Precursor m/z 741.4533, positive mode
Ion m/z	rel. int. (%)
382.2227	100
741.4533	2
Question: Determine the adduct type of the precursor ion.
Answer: [2M+Na]+
Question: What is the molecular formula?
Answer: C19H29N5O2
Question: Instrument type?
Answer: Bruker timsTOF Pro 2
Question: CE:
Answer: stepped 20/40/60 eV
Question: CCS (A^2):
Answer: 272.6
